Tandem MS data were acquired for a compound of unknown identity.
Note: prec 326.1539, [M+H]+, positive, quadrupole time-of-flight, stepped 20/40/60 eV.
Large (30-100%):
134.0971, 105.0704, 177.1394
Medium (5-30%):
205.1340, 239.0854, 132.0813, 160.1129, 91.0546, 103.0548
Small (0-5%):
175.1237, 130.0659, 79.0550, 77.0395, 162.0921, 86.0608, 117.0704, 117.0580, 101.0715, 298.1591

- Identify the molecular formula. C15H23N3O3S
- Structure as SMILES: CC(C)NS(=O)(=O)N1CCCNC(=O)C1Cc1ccccc1
